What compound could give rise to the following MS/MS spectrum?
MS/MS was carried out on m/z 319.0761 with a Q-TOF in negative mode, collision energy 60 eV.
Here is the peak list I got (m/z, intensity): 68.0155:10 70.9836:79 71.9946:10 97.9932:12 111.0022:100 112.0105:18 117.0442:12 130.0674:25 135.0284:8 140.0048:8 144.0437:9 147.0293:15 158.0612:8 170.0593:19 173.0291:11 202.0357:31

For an [M-H]- ion, the uncharged species has mass 319.0761 + 1.0073 = 320.0834 Da.
79 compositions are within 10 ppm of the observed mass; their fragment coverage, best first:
C15H16N2O4S +0.9 ppm, 97%
C12H17FN2O5S -2.6 ppm, 97%
C9H17N6O3PS +4.2 ppm, 97%
C7H18ClFN6O3S 0.0 ppm, 95%
C10H17ClN6O2S +3.6 ppm, 94%
Tie-break: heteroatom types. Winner C15H16N2O4S (+0.9 ppm, RDBE 9); runner-up C12H17FN2O5S needs more element kinds.
Product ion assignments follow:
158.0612 C10H8NO-, loss of C5H7NO3S
140.0048 C5H4N2OS-, loss of C10H11O3
130.0674 C9H8N-, loss of C6H7NO4S
112.0105 C4H4N2S-, loss of C11H11O4
111.0022 C4H3N2S-, loss of C11H12O4
Portions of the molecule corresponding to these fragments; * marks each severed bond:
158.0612 *CNC(=O)C(*)(C)c1ccccc1
112.0105 *NCc1nc(*)cs1
111.0022 *NCc1nc(*)cs1
Taken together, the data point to COC(C)(C(=O)NCc1nc(C(=O)O)cs1)c1ccccc1 (C15H16N2O4S).
A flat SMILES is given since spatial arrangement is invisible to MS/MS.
